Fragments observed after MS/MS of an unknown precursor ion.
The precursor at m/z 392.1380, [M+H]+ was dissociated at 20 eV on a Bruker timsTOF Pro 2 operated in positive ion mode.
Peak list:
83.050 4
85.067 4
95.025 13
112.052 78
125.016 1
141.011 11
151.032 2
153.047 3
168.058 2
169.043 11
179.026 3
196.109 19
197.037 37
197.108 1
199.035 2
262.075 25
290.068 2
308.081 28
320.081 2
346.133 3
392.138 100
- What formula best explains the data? C19H22ClN3O4
- What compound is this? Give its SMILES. CCC(NC(=O)c1ccn(C2CCOCC2)n1)(C(=O)O)c1ccc(Cl)cc1
